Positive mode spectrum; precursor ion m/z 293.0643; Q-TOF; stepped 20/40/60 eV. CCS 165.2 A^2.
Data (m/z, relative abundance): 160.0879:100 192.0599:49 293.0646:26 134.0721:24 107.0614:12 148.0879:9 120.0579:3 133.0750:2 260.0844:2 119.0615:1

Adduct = [M+H]+
Formula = C11H12N6S2
Groups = aniline nitrogen, thioether, imidazole, pyrimidine
Smiles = Cc1cc(C)n2cc(CSc3nnc(N)s3)nc2n1
Name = 5-[({5,7-dimethylimidazo[1,2-a]pyrimidin-2-yl}methyl)sulfanyl]-1,3,4-thiadiazol-2-amine
